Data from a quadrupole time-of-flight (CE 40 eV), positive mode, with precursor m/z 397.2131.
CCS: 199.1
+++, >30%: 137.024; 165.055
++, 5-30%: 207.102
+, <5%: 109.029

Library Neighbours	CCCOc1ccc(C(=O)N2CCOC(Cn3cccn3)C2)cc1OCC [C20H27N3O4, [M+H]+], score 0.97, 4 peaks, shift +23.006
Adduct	[M+H]+
Formula	C23H28N2O4
Smiles	CCCOc1ccc(C(=O)N2CCCN(C(C)=O)c3ccccc32)cc1OCC
